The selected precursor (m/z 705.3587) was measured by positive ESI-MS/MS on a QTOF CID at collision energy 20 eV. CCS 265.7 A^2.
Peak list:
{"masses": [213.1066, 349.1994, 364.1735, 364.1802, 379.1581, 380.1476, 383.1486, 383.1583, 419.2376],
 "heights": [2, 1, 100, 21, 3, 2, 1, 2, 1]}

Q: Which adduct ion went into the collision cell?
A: [2M+Na]+
Q: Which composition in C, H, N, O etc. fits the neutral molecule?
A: C18H23N5O2
Q: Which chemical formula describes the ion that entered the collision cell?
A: C36H46N10NaO4+
